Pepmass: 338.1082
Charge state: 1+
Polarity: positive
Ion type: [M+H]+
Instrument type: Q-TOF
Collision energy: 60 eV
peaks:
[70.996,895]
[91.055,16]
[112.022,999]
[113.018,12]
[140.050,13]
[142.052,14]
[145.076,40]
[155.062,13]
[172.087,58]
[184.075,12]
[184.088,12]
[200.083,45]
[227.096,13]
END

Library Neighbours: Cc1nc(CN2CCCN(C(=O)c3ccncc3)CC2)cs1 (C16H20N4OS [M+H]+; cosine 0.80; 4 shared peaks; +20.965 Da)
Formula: C17H15N5OS
Smiles: O=c1c2cnn(-c3ccccc3C)c2ncn1Cc1csc(C)n1
